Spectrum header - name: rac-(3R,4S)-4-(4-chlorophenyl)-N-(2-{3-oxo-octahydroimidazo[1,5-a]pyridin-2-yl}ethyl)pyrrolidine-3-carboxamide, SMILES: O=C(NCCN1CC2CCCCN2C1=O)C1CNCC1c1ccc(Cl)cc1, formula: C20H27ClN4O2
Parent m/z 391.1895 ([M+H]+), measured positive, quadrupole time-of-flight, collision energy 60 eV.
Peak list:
[81.0698,0.05] <C6H9+>
[96.0811,0.06] <C6H10N+>
[115.0549,0.05] <C9H7+>
[116.0624,0.06] <C9H8+>
[127.0547,0.05] <C10H7+>
[128.0622,0.08] <C10H8+>
[139.1236,0.06] <C8H15N2+>
[144.0575,0.16]
[151.0315,0.06] <C9H8Cl+>
[165.1025,0.06] <C9H13N2O+>
[167.1185,1.00] <C9H15N2O+>
[179.0266,0.04] <C10H8ClO+>
Ion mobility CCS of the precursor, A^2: 194.9
